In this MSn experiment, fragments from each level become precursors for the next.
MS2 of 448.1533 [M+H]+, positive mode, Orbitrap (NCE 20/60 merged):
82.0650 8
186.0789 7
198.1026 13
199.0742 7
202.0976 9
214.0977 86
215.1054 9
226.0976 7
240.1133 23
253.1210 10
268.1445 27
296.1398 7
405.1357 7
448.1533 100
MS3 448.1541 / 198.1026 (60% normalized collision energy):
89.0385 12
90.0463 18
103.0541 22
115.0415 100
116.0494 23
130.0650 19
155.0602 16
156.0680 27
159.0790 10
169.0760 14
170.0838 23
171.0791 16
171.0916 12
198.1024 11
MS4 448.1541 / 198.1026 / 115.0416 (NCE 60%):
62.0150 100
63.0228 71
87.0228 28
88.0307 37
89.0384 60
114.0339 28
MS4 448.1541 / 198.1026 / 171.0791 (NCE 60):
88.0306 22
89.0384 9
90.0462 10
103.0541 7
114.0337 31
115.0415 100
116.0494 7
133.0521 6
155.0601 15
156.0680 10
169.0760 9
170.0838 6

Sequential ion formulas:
C24H23ClN5O2+, minus C12H11ClN2O2 gives C12H12N3+, minus C2H3 gives C10H9N3+
Question: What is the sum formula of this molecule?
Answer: C24H22ClN5O2
Question: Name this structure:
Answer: N-(5-chloro-2-cyanophenyl)-1-(6-(4-methoxyphenyl)pyrimidin-4-yl)piperidine-4-carboxamide
Question: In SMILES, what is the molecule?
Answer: COc1ccc(-c2cc(N3CCC(C(=O)Nc4cc(Cl)ccc4C#N)CC3)ncn2)cc1
